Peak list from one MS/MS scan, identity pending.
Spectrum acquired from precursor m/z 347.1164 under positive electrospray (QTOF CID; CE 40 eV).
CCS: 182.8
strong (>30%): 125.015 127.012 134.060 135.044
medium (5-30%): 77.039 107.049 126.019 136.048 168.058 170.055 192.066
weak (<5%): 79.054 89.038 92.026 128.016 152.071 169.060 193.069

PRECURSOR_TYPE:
[M+H]+
Monoisotopic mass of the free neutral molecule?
346.1084
Formula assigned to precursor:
C18H20ClN2O3+
Exercise: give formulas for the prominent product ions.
192.066 C10H10NO3+, 168.058 C9H11ClN+, 135.044 C8H7O2+, 134.060 C8H8NO+, 125.015 C7H6Cl+, 107.049 C7H7O+, 77.039 C6H5+
Which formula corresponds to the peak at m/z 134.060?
C8H8NO+
Determine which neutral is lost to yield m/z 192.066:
C8H10ClN
Motif-indicating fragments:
135.044 = methylenedioxybenzyl or methoxybenzoyl, 125.015 = chlorobenzyl, 77.039 = phenyl
Which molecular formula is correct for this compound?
C18H19ClN2O3
What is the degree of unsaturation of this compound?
10
Which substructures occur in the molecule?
amide, methoxy, tertiary amine, benzene ring, aryl chloride
What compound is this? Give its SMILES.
COc1ccc(C(=O)NC(=O)CN(C)Cc2ccccc2Cl)cc1
